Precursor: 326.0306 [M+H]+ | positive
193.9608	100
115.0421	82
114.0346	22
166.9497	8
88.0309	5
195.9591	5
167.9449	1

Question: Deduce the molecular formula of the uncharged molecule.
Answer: C13H13BrFN3O
Question: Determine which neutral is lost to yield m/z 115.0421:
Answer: C5H9BrFN2O
Question: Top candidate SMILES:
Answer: c1(CN2CC(F)CC2C(N)=O)ccc(C#N)cc1Br
Question: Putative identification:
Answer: (2S,4R)-1-[(2-bromo-4-cyanophenyl)methyl]-4-fluoropyrrolidine-2-carboxamide
Question: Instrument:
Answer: Bruker timsTOF Pro 2
Question: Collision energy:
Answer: 60 eV
Question: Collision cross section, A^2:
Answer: 163.7
